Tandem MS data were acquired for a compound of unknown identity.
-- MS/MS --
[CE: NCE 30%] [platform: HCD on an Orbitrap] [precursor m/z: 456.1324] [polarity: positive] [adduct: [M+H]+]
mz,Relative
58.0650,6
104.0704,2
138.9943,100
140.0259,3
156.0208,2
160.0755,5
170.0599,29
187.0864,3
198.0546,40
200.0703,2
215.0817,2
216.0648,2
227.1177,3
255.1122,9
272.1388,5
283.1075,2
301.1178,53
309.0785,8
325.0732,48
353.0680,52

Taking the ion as [M+H]+, the neutral mass is 456.1324 - 1.0073 = 455.1251 Da.
formula_candidates=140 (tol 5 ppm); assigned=C23H22ClN3O5; error=+0.7 ppm; rdbe=14
Product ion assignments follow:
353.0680 C19H14ClN2O3+, loss of C4H9NO2
325.0732 C18H14ClN2O2+, loss of C5H9NO3
309.0785 C18H14ClN2O+, loss of C5H9NO4
301.1178 C16H17N2O4+, loss of C7H6ClNO
255.1122 C15H15N2O2+, loss of C8H8ClNO3
198.0546 C12H8NO2+, loss of C11H15ClN2O3
170.0599 C11H8NO+, loss of C12H15ClN2O4
138.9943 C7H4ClO+, loss of C16H19N3O4
58.0650 C3H8N+, loss of C20H15ClN2O5
Substructures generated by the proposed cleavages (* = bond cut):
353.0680 *C(=O)C(Cc1cc(=O)[nH]c2ccccc12)NC(=O)c1ccc(Cl)cc1
325.0732 *C(Cc1cc(=O)[nH]c2ccccc12)NC(=O)c1ccc(Cl)cc1
301.1178 *C(Cc1cc(=O)[nH]c2ccccc12)C(=O)NC(CC)C(=O)O
255.1122 *C(CC)NC(=O)C(*)Cc1cc(=O)[nH]c2ccccc12
Verdict: CCC(NC(=O)C(Cc1cc(=O)[nH]c2ccccc12)NC(=O)c1ccc(Cl)cc1)C(=O)O (formula C23H22ClN3O5).
